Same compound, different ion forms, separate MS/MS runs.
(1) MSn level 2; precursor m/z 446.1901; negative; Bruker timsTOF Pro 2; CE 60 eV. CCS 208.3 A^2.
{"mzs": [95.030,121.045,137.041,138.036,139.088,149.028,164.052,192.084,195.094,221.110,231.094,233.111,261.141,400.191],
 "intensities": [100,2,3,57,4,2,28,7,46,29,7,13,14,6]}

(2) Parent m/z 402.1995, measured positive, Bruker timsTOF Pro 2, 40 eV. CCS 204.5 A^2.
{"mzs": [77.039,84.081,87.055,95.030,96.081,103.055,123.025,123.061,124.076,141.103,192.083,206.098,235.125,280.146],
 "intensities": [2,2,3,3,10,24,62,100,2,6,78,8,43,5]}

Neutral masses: 401.1919 from 446.1901 as [M+HCOO]-; 401.1922 from 402.1995 as [M+H]+.
Formula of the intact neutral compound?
C22H25F2N3O2
Which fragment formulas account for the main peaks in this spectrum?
from the [M+HCOO]- precursor, 231.094 C13H12FN2O-, 221.110 C12H14FN2O-, 195.094 C10H12FN2O-, 138.036 C7H5FNO-, 95.030 C6H4F-
Any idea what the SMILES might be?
CC(NC(=O)CN1CCC(NC(=O)c2ccc(F)cc2)CC1)c1ccc(F)cc1
What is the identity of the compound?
4-fluoro-N-[1-({[1-(4-fluorophenyl)ethyl]carbamoyl}methyl)piperidin-4-yl]benzamide
